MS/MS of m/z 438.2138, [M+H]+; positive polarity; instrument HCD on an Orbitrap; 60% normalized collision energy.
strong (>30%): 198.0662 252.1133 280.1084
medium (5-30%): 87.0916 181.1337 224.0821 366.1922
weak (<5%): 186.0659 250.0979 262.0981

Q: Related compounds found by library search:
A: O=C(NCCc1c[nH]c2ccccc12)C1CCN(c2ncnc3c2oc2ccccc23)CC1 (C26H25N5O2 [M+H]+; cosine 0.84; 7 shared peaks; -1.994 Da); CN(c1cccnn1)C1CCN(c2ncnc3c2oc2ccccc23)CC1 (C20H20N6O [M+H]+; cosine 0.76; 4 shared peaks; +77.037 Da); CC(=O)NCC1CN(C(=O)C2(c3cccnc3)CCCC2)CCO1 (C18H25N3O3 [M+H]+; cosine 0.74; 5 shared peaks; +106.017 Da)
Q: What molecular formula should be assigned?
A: C23H27N5O4
Q: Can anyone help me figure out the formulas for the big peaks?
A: 366.1922 C20H24N5O2+; 280.1084 C16H14N3O2+; 252.1133 C15H14N3O+; 224.0821 C13H10N3O+; 198.0662 C11H8N3O+; 186.0659 C10H8N3O+; 181.1337 C10H17N2O+; 87.0916 C4H11N2+
Q: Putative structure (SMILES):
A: c1ccc2c(c1)oc1c(N3CCC(C(=O)N4CCN(C(=O)OCC)CC4)CC3)ncnc12
